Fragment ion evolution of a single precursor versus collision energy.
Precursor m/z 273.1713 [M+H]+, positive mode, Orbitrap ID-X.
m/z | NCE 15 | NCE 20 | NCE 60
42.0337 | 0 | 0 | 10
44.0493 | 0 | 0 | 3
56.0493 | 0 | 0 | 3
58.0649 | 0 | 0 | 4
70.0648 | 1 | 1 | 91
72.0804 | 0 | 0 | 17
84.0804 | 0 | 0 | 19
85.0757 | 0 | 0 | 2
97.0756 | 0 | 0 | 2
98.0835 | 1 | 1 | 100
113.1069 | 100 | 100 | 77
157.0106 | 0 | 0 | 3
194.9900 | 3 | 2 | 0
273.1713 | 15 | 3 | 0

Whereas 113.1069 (C6H13N2+) is the most intense fragment under gentle conditions, 98.0835 (C5H10N2+) prevails under harsh ones.
FRAGMENTS	113.1069 C6H13N2+, 98.0835 C5H10N2+, 84.0804 C5H10N+, 72.0804 C4H10N+, 70.0648 C4H8N+
FORMULA	C15H20N4O
SMILES	CC1CN(Cc2nc(Cc3ccccc3)no2)CCN1
